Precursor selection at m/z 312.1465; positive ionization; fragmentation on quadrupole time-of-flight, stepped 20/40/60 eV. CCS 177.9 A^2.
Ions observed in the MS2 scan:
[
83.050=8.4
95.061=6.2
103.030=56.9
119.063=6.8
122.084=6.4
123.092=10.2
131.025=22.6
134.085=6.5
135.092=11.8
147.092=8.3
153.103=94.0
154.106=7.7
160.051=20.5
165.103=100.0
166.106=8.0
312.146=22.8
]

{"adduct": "[M+H]+", "formula": "C16H17N5O2", "smiles": "Cn1nccc1C1OCCC1CNC(=O)c1ccc(C#N)cn1", "name": "5-cyano-N-{[(2R,3S)-2-(1-methyl-1H-pyrazol-5-yl)oxolan-3-yl]methyl}pyridine-2-carboxamide"}
